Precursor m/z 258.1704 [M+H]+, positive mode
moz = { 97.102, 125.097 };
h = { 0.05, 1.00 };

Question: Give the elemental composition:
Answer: C13H23NO4
Question: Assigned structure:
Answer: COCCC(NC(=O)C1C(C)(C)C1(C)C)C(=O)O
Question: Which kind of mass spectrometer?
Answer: Bruker timsTOF Pro 2
Question: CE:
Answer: 20 eV
Question: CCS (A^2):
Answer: 162.2
